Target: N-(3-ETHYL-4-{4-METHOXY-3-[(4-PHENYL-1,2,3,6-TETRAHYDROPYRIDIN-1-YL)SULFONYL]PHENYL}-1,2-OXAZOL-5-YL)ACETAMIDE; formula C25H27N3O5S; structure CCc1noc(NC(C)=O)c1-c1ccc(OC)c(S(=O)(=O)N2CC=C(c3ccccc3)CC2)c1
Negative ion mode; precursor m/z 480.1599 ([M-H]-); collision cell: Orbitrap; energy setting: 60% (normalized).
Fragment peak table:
30-100%:
63.962 [O2S-], 108.021, 118.029, 155.988, 181.991 [C7H4NO3S-], 183.983
5-30%:
41.998 [CNO-], 64.970 [HO2S-], 95.013, 102.034, 120.021, 130.029, 144.045, 144.081 [C10H10N-], 172.076, 187.049, 202.073, 217.097 [C12H13N2O2-], 223.030, 257.092 [C14H13N2O3-]
